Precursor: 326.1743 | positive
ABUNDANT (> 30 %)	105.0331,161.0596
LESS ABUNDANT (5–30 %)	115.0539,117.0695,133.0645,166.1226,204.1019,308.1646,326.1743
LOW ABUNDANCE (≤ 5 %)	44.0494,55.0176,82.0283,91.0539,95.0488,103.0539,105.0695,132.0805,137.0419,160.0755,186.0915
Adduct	[M+H]+
Formula	C20H23NO3
Diagnostic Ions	105.0331 = benzoyl
Groups	amide; ketone; benzene ring
Smiles	Cc1cccc(C)c1OCCNC(=O)CCC(=O)c1ccccc1
Instrument	Orbitrap ID-X
Collision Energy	merged NCE 15/20/60
